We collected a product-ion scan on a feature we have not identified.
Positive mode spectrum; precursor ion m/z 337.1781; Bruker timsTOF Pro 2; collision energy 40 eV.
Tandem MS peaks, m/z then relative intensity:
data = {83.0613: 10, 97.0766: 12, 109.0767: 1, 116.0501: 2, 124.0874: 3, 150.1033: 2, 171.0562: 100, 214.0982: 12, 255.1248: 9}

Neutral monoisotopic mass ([M+H]+): 337.1781 - 1.0073 = 336.1708 Da
Tolerance 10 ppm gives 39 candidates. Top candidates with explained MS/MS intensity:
C15H21FN6O2 -0.5 ppm, 100%
C10H22ClFN10 +2.0 ppm, 99%
C18H20N6O +2.9 ppm, 100%
Candidate C18H20N6O preferred (+2.9 ppm, RDBE 12); candidates such as C15H21FN6O2 achieve the same coverage only with more heteroatom kinds.
With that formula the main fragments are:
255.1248 C14H15N4O+, loss of C4H6N2
214.0982 C12H12N3O+, loss of C6H9N3
171.0562 C10H7N2O+, loss of C8H14N4
124.0874 C6H10N3+, loss of C12H11N3O
97.0766 C5H9N2+, loss of C13H12N4O
83.0613 C4H7N2+, loss of C14H14N4O
Candidate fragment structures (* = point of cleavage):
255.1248 *C1CNCCN1C(=O)c1cnn(-c2ccccc2)c1
214.0982 *CCN(*)C(=O)c1cnn(-c2ccccc2)c1
171.0562 *C(=O)c1cnn(-c2ccccc2)c1
124.0874 *NCC(*)c1nccn1C
Record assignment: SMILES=Cn1ccnc1C1CNCCN1C(=O)c1cnn(-c2ccccc2)c1; formula=C18H20N6O
